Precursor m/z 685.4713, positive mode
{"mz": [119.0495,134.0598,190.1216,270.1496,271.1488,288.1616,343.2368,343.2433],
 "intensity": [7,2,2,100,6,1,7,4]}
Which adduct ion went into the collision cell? [2M+H]+
Formula: C21H30N2O2
Ion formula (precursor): C42H61N4O4+
Substructures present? amide, benzene ring
Can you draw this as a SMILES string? CCC(C)NC(=O)c1cccc(CNC(=O)CC2CC3CCC2C3)c1
Which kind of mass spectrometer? Bruker timsTOF Pro 2
Energy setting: 60 eV
CCS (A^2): 272.6
